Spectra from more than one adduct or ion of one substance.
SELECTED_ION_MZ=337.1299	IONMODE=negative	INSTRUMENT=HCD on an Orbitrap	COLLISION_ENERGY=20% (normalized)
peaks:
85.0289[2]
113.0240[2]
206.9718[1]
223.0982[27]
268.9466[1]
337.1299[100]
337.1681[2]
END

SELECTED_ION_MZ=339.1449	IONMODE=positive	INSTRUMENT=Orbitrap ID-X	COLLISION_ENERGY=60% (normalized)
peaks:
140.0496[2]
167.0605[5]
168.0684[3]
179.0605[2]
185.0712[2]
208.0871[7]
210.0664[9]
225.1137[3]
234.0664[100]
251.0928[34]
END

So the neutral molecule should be 338.1372 from 337.1299 as [M-H]-; 338.1376 from 339.1449 as [M+H]+.
{"formula": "C18H18N4O3", "fragments": "from the [M+H]+ precursor, 251.0928 C14H11N4O+; 234.0664 C14H8N3O+; 225.1137 C13H13N4+; 208.0871 C13H10N3+", "smiles": "Cc1nn(-c2ccccc2)c2ncc(NC(=O)C3(O)CCOC3)cc12"}
